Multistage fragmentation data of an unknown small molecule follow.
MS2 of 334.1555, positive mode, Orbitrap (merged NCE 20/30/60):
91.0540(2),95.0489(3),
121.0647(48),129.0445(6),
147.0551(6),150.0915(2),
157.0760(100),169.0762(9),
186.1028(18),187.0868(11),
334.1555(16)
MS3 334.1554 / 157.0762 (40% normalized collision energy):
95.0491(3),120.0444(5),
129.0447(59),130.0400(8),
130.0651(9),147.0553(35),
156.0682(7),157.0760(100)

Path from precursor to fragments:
C20H20N3O2+, minus C10H11NO2 gives C10H9N2+
Adduct	[M+H]+
Formula	C20H19N3O2
Smiles	COc1ccc(CC(=O)N2CC(c3cnc4ccccc4n3)C2)cc1
